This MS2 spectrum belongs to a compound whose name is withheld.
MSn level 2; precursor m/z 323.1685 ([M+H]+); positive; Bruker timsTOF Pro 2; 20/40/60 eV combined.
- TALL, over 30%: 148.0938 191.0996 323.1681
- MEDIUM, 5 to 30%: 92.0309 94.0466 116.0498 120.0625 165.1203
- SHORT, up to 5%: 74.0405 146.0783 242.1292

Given [M+H]+, one obtains M = 323.1685 - 1.0073 = 322.1612 Da.
Searched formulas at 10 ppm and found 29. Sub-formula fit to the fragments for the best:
C13H21F3N4O2 -1.4 ppm, 94%
C16H20F2N4O +2.2 ppm, 100%
C14H25F2N2O2P -2.9 ppm, 94%
Of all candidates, C16H20F2N4O explains the product ions best (+2.2 ppm, RDBE 8).
Assign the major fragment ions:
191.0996 C8H13F2N2O+, loss of C8H8N2
165.1203 C7H15F2N2+, loss of C9H6N2O
148.0938 C7H12F2N+, loss of C9H9N3O
120.0625 C5H8F2N+, loss of C11H13N3O
94.0466 C3H6F2N+, loss of C13H15N3O
Fragment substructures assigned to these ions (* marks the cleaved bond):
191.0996 *C(=O)NC1CCN(CC(F)F)CC1
165.1203 *NC1CCN(CC(F)F)CC1
148.0938 *C1CCN(CC(F)F)CC1
On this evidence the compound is 1-[(3-cyanophenyl)methyl]-3-[1-(2,2-difluoroethyl)piperidin-4-yl]urea (C16H20F2N4O), SMILES N#Cc1cccc(CNC(=O)NC2CCN(CC(F)F)CC2)c1.
